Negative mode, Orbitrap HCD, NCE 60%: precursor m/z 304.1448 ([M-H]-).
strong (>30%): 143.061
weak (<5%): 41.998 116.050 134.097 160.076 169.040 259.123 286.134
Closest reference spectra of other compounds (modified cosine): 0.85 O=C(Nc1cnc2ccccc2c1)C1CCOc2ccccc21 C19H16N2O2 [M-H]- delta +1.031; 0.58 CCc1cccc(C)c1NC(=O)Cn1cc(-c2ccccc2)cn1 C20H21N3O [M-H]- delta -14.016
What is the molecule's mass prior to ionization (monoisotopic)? 305.1528
Which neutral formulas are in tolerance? C14H19F4N3 (+1.9 ppm), C11H20F5N3O (-1.9 ppm), C19H19N3O (-2.4 ppm), C12H16FN9 (+2.6 ppm); 10 CHNOPSFCl formulas within 5 ppm
From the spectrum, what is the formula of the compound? C19H19N3O
Can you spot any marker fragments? 41.998 = cyanate
Assigned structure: N(C(=O)c1cc2ccccc2nc1N)c1c(C)cc(C)cc1C
Identify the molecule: 2-amino-N-(2,4,6-trimethylphenyl)quinoline-3-carboxamide
